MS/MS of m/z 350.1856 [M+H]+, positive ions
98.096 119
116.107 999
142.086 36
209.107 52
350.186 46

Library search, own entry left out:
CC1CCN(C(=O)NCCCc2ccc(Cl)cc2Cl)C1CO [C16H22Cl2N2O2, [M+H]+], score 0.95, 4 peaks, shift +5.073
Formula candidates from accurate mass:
C13H24F5N3O2 (-1.6 ppm), C21H23N3O2 (-2.0 ppm), C13H25ClFN7O (-2.8 ppm), C15H29Cl2N5 (-4.8 ppm); 20 CHNOPSFCl formulas within 5 ppm
So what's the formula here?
C21H23N3O2
Interpreted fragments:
209.107 C14H13N2+; 116.107 C6H14NO+; 98.096 C6H12N+
Inferred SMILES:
CC1CCC(O)CN1C(=O)Nc1c(-c2ccccc2)[nH]c2ccccc12
MS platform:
Orbitrap ID-X
CE:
NCE 20%
